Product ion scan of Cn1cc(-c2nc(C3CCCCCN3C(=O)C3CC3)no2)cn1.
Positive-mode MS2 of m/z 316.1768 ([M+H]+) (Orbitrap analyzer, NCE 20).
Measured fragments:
98.0963 100
166.1227 59
248.1506 21
109.0395 12
123.0916 6
190.1339 5
316.1770 4
69.0334 2
